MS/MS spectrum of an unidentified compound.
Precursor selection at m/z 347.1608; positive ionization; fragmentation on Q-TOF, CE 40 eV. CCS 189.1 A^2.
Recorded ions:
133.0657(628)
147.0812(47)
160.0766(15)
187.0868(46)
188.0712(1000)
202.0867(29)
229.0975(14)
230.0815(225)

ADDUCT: [M+H]+
PRECURSOR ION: C18H23N2O5+
FRAGMENTS: 230.0815 C13H12NO3+, 188.0712 C11H10NO2+, 187.0868 C11H11N2O+
FORMULA: C18H22N2O5
GROUPS: ester; amide; methoxy; benzene ring
SMILES: COC(=O)C(C)(C)NC(=O)CCc1ncc(-c2ccc(OC)cc2)o1
NAME: methyl 2-{3-[5-(4-methoxyphenyl)-1,3-oxazol-2-yl]propanamido}-2-methylpropanoate
